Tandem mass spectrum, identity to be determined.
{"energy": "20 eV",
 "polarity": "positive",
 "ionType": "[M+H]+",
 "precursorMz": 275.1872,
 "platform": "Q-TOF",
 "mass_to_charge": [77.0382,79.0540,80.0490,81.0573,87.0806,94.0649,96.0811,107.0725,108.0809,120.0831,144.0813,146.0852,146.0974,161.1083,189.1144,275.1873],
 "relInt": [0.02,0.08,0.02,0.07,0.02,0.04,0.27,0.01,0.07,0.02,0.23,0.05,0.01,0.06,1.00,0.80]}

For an [M+H]+ ion, the uncharged species has mass 275.1872 - 1.0073 = 274.1799 Da.
Filtering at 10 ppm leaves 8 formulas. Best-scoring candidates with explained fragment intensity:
C15H22N4O +2.1 ppm, 99%
C13H27N2O2P -4.0 ppm, 83%
C14H27ClN2O -4.6 ppm, 69%
C14H26O5 +6.9 ppm, 52%
C8H19FN10 +7.7 ppm, 98%
Record: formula C15H22N4O; mass accuracy +2.1 ppm; RDBE 7; chosen by fragment support.
Working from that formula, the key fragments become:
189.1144 C10H13N4+, loss of C5H10O
96.0811 C6H10N+, loss of C9H13N3O
81.0573 C5H7N+, loss of C10H16N3O
79.0540 C6H7+, loss of C9H16N4O
Formula C15H22N4O - structure CCC(NCc1cn(-c2ccccc2C)nn1)C(C)O.
